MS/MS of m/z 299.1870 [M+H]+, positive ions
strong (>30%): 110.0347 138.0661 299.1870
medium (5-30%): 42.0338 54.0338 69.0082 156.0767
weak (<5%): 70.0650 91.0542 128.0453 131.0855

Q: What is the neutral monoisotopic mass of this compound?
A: 298.1794
Q: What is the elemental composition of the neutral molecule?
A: C17H22N4O
Q: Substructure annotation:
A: amide; benzene ring
Q: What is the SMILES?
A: CCn1nc(C)c(C(=O)N2CCCCCc3ccccc32)n1
Q: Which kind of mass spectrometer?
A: Orbitrap ID-X, MSn scans merged into one pseudo-MS2
Q: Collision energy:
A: NCE 20/30/40/60 merged
